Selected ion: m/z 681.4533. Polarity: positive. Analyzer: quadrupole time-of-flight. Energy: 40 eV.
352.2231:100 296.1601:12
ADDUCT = [2M+Na]+
FORMULA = C17H27N7
FRAGMENTS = 352.2231 C17H27N7Na+, 296.1601 C13H19N7Na+
SMILES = CN(C)c1ccc(C2CCCN2Cc2ncnn2C(C)(C)C)nn1
